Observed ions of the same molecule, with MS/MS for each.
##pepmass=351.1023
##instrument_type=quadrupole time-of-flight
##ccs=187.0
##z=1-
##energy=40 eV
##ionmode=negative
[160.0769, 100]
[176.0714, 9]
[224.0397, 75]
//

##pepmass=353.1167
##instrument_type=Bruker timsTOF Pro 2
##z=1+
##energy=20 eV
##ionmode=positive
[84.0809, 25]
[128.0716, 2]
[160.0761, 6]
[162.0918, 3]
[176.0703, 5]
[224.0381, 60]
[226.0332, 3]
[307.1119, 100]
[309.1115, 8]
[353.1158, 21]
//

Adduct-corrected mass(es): 352.1096 from 351.1023 as [M-H]-, 352.1094 from 353.1167 as [M+H]+.
1. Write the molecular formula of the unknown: C16H20N2O5S
2. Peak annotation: from the [M+H]+ precursor, 307.1119 C15H19N2O3S+; 224.0381 C10H10NO3S+; 162.0918 C10H12NO+; 160.0761 C10H10NO+; 84.0809 C5H10N+
3. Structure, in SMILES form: CC1CCC(C(=O)O)N1S(=O)(=O)c1ccc(N2CCCC2=O)cc1
